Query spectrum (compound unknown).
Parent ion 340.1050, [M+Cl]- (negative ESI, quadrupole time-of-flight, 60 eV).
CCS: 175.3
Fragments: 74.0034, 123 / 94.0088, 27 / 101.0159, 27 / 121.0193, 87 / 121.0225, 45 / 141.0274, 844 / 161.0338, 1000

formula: C13H18F3N3O2
smiles: FC(F)(F)c1ccc(NC(=O)NC(CO)C(C)(C)C)cn1
